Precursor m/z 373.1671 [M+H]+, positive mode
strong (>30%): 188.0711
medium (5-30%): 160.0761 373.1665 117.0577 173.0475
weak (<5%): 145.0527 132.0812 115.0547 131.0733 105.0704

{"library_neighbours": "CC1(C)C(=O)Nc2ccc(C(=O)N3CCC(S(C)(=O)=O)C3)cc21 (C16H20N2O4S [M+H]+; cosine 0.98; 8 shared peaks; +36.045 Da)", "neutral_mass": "372.1586", "candidate_formulas": "C22H20N4O2 (+3.2 ppm), C14H21F5N4O2 (+3.6 ppm), C17H18F2N8 (-6.5 ppm); 81 CHNOPSFCl formulas within 10 ppm", "formula": "C22H20N4O2", "fragments": "188.0711 C11H10NO2+; 160.0761 C10H10NO+; 132.0812 C9H10N+; 117.0577 C8H7N+", "smiles": "CC1(C)C(=O)Nc2ccc(C(=O)NCc3ncc(-c4ccccc4)cn3)cc21", "instrument": "Bruker timsTOF Pro 2", "collision_energy": "stepped 20/40/60 eV", "ccs": "203.2"}
